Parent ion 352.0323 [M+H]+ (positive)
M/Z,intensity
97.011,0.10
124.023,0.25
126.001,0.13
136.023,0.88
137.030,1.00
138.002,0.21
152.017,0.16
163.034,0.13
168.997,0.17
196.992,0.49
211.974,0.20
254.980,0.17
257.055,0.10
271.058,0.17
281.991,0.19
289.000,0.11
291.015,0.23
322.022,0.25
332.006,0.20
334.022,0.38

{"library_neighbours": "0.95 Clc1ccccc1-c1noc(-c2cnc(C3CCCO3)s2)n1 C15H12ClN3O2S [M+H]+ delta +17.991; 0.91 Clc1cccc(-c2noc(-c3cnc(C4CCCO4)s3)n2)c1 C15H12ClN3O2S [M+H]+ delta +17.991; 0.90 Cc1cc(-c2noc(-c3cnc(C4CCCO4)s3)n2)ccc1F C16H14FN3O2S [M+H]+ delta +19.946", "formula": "C15H11ClFN3O2S", "precursor_ion": "C15H12ClFN3O2S+", "fragments": "334.022 C15H10ClFN3OS+; 322.022 C14H10ClFN3OS+; 281.991 C11H6ClFN3OS+; 271.058 C14H10FN3S+; 196.992 C8H3ClFN2O+; 168.997 C7H3ClFN2+; 126.001 C5H4NOS+", "neutral_losses": "H2O (water) to 334.022, CH2O (formaldehyde) to 322.022", "groups": "benzene ring; thiazole; aryl fluoride; aryl chloride", "smiles": "c1c(F)ccc(-c2noc(-c3cnc(C4CCCO4)s3)n2)c1Cl", "instrument": "Bruker timsTOF Pro 2", "collision_energy": "40 eV", "ccs": "182.7"}
